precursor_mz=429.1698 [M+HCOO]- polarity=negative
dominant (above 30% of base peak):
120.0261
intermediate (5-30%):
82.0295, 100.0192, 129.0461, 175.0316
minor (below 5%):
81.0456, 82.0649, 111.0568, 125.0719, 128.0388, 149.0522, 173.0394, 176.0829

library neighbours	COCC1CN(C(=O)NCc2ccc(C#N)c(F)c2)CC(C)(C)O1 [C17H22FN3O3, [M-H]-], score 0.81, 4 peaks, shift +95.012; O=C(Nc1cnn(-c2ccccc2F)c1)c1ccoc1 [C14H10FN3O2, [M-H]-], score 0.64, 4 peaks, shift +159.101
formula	C19H21FN6O2
smiles	CN1C(=O)CCC(NC(=O)NCc2ccc(C#N)c(F)c2)C1c1ccnn1C
instrument	Bruker timsTOF Pro 2
collision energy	60 eV
ccs	201.5
